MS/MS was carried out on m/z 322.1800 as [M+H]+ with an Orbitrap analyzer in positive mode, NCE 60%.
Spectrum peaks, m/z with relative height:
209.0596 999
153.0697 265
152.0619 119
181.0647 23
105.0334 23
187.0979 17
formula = C21H23NO2
diagnostic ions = 105.0334 = benzoyl
smiles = CC1CCC(N2C(=O)c3ccccc3C2(O)c2ccccc2)CC1
name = 3-hydroxy-2-(4-methylcyclohexyl)-3-phenyl-1-isoindolinone
